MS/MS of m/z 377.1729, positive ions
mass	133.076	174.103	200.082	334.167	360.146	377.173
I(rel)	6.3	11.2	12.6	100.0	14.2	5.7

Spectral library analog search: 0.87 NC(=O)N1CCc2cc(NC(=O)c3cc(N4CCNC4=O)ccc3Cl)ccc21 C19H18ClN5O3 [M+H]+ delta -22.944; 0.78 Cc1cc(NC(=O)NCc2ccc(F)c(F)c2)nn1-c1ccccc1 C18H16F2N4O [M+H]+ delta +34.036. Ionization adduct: [M+H]+. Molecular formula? C20H20N6O2. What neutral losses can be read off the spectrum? H3N (ammonia) to 360.146, CHNO (isocyanic acid) to 334.167. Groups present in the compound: amide; urea; benzene ring; pyridine; pyrazole. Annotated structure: CCc1c(C(=O)Nc2ccc3c(c2)N(C(N)=O)CC3)cnn1-c1ccccn1. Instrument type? Bruker timsTOF Pro 2. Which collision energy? 20 eV. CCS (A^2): 184.3.
